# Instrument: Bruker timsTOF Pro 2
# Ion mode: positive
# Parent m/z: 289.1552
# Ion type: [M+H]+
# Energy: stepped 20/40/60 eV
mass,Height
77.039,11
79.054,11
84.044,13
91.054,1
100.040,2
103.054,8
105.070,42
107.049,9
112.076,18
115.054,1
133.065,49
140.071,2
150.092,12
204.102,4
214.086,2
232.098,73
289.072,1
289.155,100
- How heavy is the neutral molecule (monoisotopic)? 288.1474
- Write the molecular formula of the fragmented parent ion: C16H21N2O3+
- Exercise: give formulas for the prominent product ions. 232.098 C13H14NO3+; 150.092 C9H12NO+; 133.065 C9H9O+; 112.076 C6H10NO+; 105.070 C8H9+; 84.044 C4H6NO+; 79.054 C6H7+; 77.039 C6H5+
- Looking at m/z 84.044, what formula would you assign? C4H6NO+
- What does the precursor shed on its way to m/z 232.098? C3H7N
- Telltale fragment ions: 77.039 = phenyl
- Which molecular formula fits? C16H20N2O3
- Ring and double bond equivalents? 8
- Functional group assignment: amide; lactam; benzene ring
- Canonical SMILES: C(C)N1CC(C(=O)NC2COc3ccccc3C2)CC1=O
